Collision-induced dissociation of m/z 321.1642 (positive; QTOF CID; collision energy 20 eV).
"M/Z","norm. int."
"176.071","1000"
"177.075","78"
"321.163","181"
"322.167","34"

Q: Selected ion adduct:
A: [M+H]+
Q: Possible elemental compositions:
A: C14H25FN2O3S (-0.2 ppm), C12H19F3N6O (-1.0 ppm), C17H24N2O2S (+3.4 ppm), C11H24ClF3N4O (-6.7 ppm); 35 CHNOPSFCl formulas within 10 ppm
Q: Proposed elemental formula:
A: C17H24N2O2S
Q: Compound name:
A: N-{3-[2-(propan-2-yl)thiomorpholine-4-carbonyl]phenyl}propanamide
Q: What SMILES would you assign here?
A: CCC(=O)Nc1cccc(C(=O)N2CCSC(C(C)C)C2)c1
